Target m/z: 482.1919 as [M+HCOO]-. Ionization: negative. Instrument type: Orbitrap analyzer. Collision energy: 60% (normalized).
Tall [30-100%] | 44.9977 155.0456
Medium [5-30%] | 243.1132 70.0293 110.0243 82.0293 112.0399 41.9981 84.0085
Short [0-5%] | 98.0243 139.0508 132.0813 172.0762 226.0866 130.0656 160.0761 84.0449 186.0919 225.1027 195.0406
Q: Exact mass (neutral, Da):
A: 437.1951
Q: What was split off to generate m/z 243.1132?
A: C11H13NO5
Q: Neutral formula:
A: C24H27N3O5
Q: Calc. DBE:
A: 13
Q: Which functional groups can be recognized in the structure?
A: amide; alcohol; carbamate; benzene ring; pyrrolidine
Q: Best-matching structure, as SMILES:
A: O=C(NCC(=O)N1CCc2ccccc2C1)C1CC(O)CN1C(=O)OCc1ccccc1
